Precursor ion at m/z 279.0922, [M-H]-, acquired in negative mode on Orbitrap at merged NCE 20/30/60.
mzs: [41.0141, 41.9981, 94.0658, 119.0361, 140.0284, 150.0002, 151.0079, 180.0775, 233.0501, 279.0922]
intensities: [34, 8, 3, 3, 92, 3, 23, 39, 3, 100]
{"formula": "C12H16N4O2S", "precursor_ion": "C12H15N4O2S-", "diagnostic_ions": "41.9981 = cyanate", "smiles": "O=C(Nc1nc(C2CC2)ns1)N1CCC2(O)CC2C1"}
